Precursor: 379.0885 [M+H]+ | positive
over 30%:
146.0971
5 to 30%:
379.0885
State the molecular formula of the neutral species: C18H19ClN2O3S. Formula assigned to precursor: C18H20ClN2O3S+. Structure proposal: CS(=O)(=O)c1ccc(Cl)c(NC(=O)CN2CCCc3ccccc32)c1. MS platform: Bruker timsTOF Pro 2. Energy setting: 20 eV. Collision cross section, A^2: 187.9.
